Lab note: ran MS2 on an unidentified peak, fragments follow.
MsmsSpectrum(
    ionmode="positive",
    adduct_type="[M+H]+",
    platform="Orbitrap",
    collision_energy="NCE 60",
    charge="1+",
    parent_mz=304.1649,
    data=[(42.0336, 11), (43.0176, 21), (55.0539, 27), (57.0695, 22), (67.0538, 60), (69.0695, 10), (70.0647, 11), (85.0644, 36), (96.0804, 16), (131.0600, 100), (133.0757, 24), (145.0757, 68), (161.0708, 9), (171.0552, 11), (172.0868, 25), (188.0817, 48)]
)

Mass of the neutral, [M+H]+ basis: 304.1649 - 1.0073 = 303.1576 Da
How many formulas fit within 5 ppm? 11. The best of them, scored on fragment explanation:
C10H22N7O2P +1.2 ppm, 60%
C16H21N3O3 -2.2 ppm, 100%
C9H18FN9O2 +2.9 ppm, 48%
C9H21N9OS -4.5 ppm, 48%
Record: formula C16H21N3O3; mass accuracy -2.2 ppm; RDBE 8; chosen by fragment support.
My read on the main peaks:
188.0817 C10H10N3O+, loss of C6H12O2
172.0868 C10H10N3+, loss of C6H12O3
145.0757 C9H9N2+, loss of C7H13NO3
133.0757 C8H9N2+, loss of C8H13NO3
131.0600 C8H7N2+, loss of C8H15NO3
85.0644 C5H9O+, loss of C11H13N3O2
67.0538 C5H7+, loss of C11H15N3O3
57.0695 C4H9+, loss of C12H13N3O3; butyl cation
55.0539 C4H7+, loss of C12H15N3O3
In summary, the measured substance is COCc1nc2ccccc2n1CC(=O)NCC1CCCO1, of composition C16H21N3O3.
